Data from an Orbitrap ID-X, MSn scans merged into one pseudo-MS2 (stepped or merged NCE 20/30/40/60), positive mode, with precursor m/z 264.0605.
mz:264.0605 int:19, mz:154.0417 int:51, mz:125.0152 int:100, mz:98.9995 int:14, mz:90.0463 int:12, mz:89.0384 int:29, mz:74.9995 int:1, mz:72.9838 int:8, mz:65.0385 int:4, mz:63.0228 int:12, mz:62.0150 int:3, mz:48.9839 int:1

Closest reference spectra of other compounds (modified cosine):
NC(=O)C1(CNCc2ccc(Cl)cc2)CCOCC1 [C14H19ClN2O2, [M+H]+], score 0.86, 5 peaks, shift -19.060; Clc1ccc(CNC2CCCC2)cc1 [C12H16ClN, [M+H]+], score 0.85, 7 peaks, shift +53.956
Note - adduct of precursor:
[M+H]+
Predicted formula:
C14H14ClNS
Give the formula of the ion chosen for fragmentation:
C14H15ClNS+
Marker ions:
125.0152 = chlorobenzyl
Proposed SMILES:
Clc1ccccc1CN1CCc2sccc2C1
Compound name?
ticlopidine
